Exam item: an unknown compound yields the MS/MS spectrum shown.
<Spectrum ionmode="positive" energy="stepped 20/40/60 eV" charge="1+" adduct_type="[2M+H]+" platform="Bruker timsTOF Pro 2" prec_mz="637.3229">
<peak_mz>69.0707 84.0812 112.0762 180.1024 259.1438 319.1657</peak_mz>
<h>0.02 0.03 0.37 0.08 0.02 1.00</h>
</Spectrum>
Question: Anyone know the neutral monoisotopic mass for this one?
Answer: 318.1580
Question: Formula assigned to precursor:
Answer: C34H45N4O8+
Question: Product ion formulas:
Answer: 319.1657 C17H23N2O4+; 180.1024 C10H14NO2+; 112.0762 C6H10NO+
Question: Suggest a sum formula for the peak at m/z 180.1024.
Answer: C10H14NO2+
Question: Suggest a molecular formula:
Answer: C17H22N2O4
Question: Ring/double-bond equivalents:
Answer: 8
Question: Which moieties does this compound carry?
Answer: ester, amide, lactam, methoxy, benzene ring
Question: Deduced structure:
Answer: COC(=O)C(C)c1ccc(NC(=O)C2CCCCC(=O)N2)cc1
